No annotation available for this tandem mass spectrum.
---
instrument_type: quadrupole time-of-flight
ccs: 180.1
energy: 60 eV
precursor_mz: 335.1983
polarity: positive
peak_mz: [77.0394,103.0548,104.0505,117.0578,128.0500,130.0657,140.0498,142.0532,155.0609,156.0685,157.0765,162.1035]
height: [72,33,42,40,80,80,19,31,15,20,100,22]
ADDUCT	[M+H]+
FORMULA	C19H22N6
SMILES	C(NCC1CCCN1c1cccnn1)c1cnn(-c2ccccc2)c1
